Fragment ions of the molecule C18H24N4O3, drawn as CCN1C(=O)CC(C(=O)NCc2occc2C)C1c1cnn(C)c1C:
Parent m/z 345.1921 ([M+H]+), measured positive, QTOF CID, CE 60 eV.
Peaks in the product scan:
high (over 30%)	95.050; 133.077; 135.092
mid (5 to 30%)	77.039; 94.065; 97.076; 107.060; 108.081; 109.076; 119.062; 121.076; 149.071; 152.119; 161.071
low (up to 5%)	79.055; 93.057; 106.065; 112.076; 118.066; 137.108
Ion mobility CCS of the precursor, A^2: 185.1
